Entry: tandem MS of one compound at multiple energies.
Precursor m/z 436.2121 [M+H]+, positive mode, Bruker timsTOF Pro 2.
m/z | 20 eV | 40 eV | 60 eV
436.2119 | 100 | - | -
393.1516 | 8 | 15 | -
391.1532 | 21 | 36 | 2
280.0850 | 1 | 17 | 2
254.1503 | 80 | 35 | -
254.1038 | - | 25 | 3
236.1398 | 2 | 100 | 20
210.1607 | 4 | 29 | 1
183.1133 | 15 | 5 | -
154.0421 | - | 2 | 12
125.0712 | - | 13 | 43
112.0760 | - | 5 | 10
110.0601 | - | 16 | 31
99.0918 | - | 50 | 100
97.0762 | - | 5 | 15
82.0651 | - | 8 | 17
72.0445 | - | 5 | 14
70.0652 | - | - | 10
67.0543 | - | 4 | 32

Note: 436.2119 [C21H31ClN5O3+] is the top peak at low CE, replaced by 99.0918 [C5H11N2+] once the energy is high.
{"formula": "C21H30ClN5O3", "smiles": "CN(C)C(=O)N1CCC(C(=O)N2CCN(CC(=O)Nc3ccc(Cl)cc3)CC2)CC1"}
